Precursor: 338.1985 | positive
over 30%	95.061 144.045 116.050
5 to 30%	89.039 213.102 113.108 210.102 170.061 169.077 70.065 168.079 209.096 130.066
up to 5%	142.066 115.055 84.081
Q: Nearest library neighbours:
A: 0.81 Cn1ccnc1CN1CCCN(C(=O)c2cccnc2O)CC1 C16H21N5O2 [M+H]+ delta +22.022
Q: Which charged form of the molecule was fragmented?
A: [M+H]+
Q: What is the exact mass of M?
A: 337.1903
Q: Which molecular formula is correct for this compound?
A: C19H23N5O
Q: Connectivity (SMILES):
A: Cn1ccnc1CN1CCCN(C(=O)c2cc3ccccc3[nH]2)CC1
Q: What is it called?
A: 2-{4-[(1-methyl-1H-imidazol-2-yl)methyl]-1,4-diazepane-1-carbonyl}-1H-indole
Q: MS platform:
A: Bruker timsTOF Pro 2
Q: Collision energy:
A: 60 eV
Q: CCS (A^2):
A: 183.7
